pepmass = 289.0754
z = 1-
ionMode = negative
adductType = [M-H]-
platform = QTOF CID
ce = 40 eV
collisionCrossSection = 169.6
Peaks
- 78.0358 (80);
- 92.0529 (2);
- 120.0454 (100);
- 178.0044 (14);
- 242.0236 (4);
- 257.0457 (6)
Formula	C15H15ClN2O2
Smiles	COCC(NC(=O)c1cccnc1)c1ccc(Cl)cc1
Name	N-[1-(4-chlorophenyl)-2-methoxyethyl]pyridine-3-carboxamide
